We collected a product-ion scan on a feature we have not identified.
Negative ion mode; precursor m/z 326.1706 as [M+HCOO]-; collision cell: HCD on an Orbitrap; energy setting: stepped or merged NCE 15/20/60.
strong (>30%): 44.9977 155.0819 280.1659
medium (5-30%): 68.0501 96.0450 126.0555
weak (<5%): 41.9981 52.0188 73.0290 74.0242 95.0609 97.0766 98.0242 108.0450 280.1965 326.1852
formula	C14H23N3O3
smiles	O=C1COC2(CCN(C(=O)NC3CCCCC3)CC2)N1
